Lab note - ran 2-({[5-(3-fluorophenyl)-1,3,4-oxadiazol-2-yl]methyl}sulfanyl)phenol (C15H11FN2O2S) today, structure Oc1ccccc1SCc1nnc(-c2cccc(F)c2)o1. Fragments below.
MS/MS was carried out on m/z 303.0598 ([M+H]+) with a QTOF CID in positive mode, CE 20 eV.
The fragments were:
121.045 16
123.024 19
164.017 9
177.047 29
178.054 57
181.024 11
209.019 79
303.060 100
Ion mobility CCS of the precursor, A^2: 167.2
